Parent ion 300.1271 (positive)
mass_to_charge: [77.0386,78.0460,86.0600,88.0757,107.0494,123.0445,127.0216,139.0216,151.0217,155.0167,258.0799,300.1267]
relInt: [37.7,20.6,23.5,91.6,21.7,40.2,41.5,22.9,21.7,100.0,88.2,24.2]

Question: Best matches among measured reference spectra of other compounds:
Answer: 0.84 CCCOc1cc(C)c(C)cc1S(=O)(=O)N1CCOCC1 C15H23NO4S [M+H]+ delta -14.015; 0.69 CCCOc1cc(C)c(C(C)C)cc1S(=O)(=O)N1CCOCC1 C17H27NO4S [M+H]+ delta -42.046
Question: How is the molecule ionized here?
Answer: [M+H]+
Question: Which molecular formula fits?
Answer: C14H21NO4S
Question: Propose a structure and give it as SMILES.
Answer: CCCOc1ccc(C)cc1S(=O)(=O)N1CCOCC1
Question: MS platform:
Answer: Bruker timsTOF Pro 2
Question: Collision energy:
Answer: 20/40/60 eV combined
Question: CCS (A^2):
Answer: 161.7
